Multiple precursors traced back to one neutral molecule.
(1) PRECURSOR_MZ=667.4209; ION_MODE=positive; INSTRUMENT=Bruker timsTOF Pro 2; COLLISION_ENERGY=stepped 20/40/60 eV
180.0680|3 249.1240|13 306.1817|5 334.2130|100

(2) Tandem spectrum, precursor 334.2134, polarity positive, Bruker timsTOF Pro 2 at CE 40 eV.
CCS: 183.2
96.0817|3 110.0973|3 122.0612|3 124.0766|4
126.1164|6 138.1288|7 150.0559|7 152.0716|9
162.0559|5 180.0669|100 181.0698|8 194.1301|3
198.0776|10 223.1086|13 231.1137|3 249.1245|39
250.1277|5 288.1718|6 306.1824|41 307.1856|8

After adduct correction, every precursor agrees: 333.2068 from 667.4209 as [2M+H]+, 333.2061 from 334.2134 as [M+H]+.
Q: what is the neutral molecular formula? C18H27N3O3. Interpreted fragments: from the [M+H]+ precursor, 306.1824 C16H24N3O3+, 249.1245 C13H17N2O3+, 223.1086 C11H15N2O3+, 180.0669 C9H10NO3+, 152.0716 C8H10NO2+. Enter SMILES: C1CN(C(=O)c2coc(C3CCOCC3)n2)CC1N1CCCCC1. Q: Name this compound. 1-{1-[2-(oxan-4-yl)-1,3-oxazole-4-carbonyl]pyrrolidin-3-yl}piperidine.
